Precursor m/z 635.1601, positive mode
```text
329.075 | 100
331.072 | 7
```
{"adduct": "[2M+Na]+", "formula": "C12H16F2N2O3S", "precursor_ion": "C24H32F4N4NaO6S2+", "instrument": "Bruker timsTOF Pro 2", "collision_energy": "20 eV", "ccs": "227.7"}
